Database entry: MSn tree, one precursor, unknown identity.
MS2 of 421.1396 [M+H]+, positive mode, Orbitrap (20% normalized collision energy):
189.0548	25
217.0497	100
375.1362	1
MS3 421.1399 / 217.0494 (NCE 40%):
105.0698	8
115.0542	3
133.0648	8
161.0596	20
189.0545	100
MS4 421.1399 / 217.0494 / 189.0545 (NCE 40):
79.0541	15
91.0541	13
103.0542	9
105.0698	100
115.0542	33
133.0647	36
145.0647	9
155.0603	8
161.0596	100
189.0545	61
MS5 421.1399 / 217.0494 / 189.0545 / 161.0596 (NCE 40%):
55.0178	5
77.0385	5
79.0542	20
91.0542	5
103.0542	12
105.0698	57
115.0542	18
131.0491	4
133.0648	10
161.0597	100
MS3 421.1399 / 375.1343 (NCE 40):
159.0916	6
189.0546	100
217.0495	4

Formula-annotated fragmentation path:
C23H21N2O6+, minus C11H12N2O2 gives C12H9O4+, minus CO gives C11H9O3+, minus CO gives C10H9O2+
C23H21N2O6+, minus CH2O2 gives C22H19N2O4+
1. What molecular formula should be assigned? C23H20N2O6
2. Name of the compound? EiM07-20340
3. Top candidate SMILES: Cc1c(CC(=O)NC(Cc2c[nH]c3ccccc23)C(=O)O)c(=O)oc2cc(O)ccc12
